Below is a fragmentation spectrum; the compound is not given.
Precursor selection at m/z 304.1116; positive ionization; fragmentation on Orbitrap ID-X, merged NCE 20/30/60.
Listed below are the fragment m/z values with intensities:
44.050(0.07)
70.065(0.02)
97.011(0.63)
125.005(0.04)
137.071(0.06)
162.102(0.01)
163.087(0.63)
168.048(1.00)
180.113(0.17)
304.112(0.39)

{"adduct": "[M+H]+", "neutral_mass": "303.1041", "precursor_ion": "C15H18N3O2S+", "fragments": "180.113 C9H14N3O+, 168.048 C8H10NOS+, 163.087 C9H11N2O+, 97.011 C5H5S+, 44.050 C2H6N+", "formula": "C15H17N3O2S", "rdbe": "9", "groups": "amide; thiophene", "smiles": "O=C(Cc1cccs1)NCCn1nc2c(cc1=O)CCC2"}
